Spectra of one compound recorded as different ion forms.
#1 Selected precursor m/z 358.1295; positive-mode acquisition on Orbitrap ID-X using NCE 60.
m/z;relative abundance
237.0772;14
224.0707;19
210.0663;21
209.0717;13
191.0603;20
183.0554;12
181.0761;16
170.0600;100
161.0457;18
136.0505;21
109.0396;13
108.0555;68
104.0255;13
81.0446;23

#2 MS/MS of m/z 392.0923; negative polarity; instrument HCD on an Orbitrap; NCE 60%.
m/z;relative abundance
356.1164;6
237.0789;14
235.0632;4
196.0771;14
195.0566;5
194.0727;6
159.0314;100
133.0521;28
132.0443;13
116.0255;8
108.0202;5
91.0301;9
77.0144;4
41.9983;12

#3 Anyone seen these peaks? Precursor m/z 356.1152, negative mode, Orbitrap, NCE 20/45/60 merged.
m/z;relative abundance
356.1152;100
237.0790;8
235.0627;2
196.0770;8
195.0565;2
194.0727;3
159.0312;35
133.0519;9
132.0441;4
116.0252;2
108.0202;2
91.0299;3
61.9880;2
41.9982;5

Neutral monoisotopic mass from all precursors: 357.1222 from 358.1295 as [M+H]+, 357.1229 from 392.0923 as [M+Cl]-, 357.1225 from 356.1152 as [M-H]-.
formula: C20H15N5O2
fragments: from the [M+Cl]- precursor, 237.0789 C13H9N4O-, 196.0771 C13H10NO-, 159.0314 C7H3N4O-, 133.0521 C6H5N4-, 132.0443 C6H4N4-
smiles: O=C(Nc1ccccc1)c1cccc(C(=O)Nc2ccc3nncn3c2)c1
